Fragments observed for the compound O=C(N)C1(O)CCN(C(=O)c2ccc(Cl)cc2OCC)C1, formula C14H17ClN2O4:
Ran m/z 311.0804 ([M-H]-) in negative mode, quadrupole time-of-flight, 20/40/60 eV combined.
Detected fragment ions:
**Intense, 30-100%** 184.0173 [C8H7ClNO2-],220.0169 [C11H7ClNO2-],238.0275 [C11H9ClNO3-],265.0384 [C12H10ClN2O3-],266.0585 [C13H13ClNO3-],283.0498 [C12H12ClN2O4-],311.0810 [C14H16ClN2O4-]
**Moderate, 5-30%** 166.0062 [C8H5ClNO-]
CCS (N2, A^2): 170.9
